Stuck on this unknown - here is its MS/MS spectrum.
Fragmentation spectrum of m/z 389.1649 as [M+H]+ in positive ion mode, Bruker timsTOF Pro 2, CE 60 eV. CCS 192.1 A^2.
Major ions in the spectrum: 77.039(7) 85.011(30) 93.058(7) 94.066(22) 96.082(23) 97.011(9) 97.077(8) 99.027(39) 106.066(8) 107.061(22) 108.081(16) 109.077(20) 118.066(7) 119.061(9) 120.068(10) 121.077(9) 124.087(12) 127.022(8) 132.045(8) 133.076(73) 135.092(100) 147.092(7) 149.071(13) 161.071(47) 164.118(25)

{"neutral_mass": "388.1569", "precursor_ion": "C19H25N4O3S+", "fragments": "164.118 C9H14N3+, 161.071 C9H9N2O+, 135.092 C8H11N2+, 133.076 C8H9N2+, 99.027 C5H7S+, 96.082 C6H10N+, 94.066 C6H8N+, 85.011 C4H5S+", "formula": "C19H24N4O3S", "rdbe": "10", "groups": "amide; lactam; alcohol; thiophene; pyrazole", "smiles": "C1C(=O)N(C2CC2)C(c2cnn(C)c2C)C1C(=O)NC(CO)c1ccsc1"}
